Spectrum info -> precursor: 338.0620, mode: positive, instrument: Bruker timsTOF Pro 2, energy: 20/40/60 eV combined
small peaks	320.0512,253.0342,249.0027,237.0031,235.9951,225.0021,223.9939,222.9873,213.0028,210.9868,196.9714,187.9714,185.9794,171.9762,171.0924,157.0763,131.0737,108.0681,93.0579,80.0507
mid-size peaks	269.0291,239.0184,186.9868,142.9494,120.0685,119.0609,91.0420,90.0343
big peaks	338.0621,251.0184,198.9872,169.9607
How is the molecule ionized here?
[M+H]+
What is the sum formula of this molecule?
C13H16BrN5O
Product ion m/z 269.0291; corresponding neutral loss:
C2H3N3
In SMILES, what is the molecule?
Cc1cc(Br)cnc1N1CCC(O)(Cn2ccnn2)C1
